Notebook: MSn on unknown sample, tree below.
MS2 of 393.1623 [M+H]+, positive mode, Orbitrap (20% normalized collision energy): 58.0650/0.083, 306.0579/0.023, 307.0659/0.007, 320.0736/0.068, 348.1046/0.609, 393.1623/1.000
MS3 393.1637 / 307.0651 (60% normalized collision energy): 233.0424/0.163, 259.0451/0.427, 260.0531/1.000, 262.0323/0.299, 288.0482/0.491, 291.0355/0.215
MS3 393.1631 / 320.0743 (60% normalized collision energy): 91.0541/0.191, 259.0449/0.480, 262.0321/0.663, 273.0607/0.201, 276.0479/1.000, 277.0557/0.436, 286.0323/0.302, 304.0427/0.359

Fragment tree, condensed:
C23H25N2O2S+, minus C5H12N gives C18H13NO2S+
C23H25N2O2S+, minus C4H11N gives C19H14NO2S+
1. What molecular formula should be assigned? C23H24N2O2S
2. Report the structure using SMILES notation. Cc1cc(O)c(-c2ccc(C(C)CN(C)C)cc2)c2c1[nH]c(=O)c1sccc12
